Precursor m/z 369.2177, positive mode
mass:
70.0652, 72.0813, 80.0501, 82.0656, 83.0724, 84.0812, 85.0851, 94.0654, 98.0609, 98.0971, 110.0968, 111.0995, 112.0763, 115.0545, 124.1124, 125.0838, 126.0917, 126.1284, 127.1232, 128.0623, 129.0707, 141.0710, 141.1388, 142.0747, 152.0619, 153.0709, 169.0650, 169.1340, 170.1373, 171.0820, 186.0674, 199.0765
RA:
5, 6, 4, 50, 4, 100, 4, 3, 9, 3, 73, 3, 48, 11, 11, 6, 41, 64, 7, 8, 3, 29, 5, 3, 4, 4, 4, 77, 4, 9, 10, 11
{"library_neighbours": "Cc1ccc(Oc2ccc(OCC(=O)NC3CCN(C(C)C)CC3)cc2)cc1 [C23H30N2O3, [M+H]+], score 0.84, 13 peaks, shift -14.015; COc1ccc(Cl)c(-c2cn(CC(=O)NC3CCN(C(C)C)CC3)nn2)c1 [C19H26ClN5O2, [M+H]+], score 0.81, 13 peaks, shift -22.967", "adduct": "[M+H]+", "formula": "C22H28N2O3", "fragments": "169.1340 C9H17N2O+; 110.0968 C7H12N+; 84.0812 C5H10N+", "groups": "amide, tertiary amine, benzene ring, piperidine", "smiles": "c1(Oc2ccc(OCC(=O)NC3CCN(C(C)C)CC3)cc2)ccccc1", "instrument": "Bruker timsTOF Pro 2", "collision_energy": "60 eV", "ccs": "201.5"}
